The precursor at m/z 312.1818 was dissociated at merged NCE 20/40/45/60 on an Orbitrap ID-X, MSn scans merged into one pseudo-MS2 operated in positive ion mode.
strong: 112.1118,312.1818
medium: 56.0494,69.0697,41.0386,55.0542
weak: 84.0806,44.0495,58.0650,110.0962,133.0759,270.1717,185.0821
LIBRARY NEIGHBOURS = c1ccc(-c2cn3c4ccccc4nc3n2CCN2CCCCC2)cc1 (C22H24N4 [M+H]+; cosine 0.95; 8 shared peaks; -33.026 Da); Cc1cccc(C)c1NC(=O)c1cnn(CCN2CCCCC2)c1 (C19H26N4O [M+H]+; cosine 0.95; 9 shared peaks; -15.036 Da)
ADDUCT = [M+H]+
FORMULA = C17H21N5O
FRAGMENTS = 112.1118 C7H14N+; 84.0806 C5H10N+; 69.0697 C5H9+; 56.0494 C3H6N+; 55.0542 C4H7+; 44.0495 C2H6N+; 41.0386 C3H5+
GROUPS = tertiary amine, benzene ring, piperidine, pyrazole
SMILES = Cc1nc(-c2nn(CCN3CCCCC3)c3ccccc23)no1
NAME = 3-(5-METHYL-1,2,4-OXADIAZOL-3-YL)-1-[2-(PIPERIDIN-1-YL)ETHYL]-1H-INDAZOLE
